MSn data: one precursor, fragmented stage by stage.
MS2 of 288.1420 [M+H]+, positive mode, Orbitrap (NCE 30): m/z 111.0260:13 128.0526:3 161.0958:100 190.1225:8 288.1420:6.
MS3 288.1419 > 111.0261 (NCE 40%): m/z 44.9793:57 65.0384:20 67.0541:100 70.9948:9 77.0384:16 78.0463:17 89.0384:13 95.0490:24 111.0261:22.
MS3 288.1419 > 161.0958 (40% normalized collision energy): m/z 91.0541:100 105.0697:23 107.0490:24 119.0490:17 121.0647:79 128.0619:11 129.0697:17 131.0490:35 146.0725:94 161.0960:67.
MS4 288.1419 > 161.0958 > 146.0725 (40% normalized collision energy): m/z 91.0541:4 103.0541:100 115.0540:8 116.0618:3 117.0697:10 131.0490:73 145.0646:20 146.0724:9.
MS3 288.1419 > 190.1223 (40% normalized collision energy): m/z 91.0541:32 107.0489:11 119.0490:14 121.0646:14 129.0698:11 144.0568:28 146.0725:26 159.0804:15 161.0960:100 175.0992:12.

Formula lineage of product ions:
C17H22NOS+ -(C11H15NO)-> C6H7S+
C17H22NOS+ -(C6H9NS)-> C11H13O+ -(CH3)-> C10H10O+
C17H22NOS+ -(C5H6S)-> C12H16NO+
{"formula": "C17H21NOS", "smiles": "c12c(cccc1OC)CC(NCCc1cccs1)CC2"}
